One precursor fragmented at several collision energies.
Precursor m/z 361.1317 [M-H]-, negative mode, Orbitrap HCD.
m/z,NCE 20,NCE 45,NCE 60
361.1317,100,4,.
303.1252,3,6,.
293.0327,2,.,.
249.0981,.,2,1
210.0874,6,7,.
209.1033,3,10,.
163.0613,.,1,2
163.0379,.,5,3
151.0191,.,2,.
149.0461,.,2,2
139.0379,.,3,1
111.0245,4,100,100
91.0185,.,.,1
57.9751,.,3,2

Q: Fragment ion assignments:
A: 209.1033 C9H13N4O2-
Q: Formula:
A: C17H19FN4O4
Q: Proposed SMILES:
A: Cn1ncc(NC(=O)COc2ccc(F)cc2)c(N2CCOCC2)c1=O
